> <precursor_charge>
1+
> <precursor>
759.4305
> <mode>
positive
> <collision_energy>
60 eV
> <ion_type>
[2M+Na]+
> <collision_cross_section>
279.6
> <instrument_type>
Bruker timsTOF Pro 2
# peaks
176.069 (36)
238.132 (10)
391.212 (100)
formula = C21H28N4O2
precursor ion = C42H56N8NaO4+
smiles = O=C(CCCNC(=O)C1CC1)Nc1nc2ccccc2n1C1CCCCC1
name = N-(1-cyclohexyl-1H-1,3-benzodiazol-2-yl)-4-(cyclopropylformamido)butanamide
